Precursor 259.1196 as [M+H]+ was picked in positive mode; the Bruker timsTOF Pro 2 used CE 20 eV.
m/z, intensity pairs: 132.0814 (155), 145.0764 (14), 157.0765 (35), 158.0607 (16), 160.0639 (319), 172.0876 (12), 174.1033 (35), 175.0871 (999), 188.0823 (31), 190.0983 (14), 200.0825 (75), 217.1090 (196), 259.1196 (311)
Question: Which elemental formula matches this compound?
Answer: C13H14N4O2
Question: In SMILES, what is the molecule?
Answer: Cc1nc(CNc2cccc3c2CCNC3=O)no1
